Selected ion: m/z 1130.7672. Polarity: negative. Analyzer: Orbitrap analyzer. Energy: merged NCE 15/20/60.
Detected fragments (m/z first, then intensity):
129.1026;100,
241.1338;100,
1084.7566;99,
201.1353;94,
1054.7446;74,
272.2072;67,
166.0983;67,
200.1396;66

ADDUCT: [M+HCOO]-
NEUTRAL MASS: 1085.7689
PRECURSOR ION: C56H100N13O11-
FORMULA: C55H99N13O9
RDBE: 13
SMILES: CCCCCCCCCCCCCCCC(=O)NC(CCCCN)C(=O)NC(CCCCN)C(=O)NC(CO)C(=O)NC(CCCN=C(N)N)C(=O)NC(C)C(=O)NC(CC(C)C)C(=O)NC(Cc1ccccc1)C(N)=O
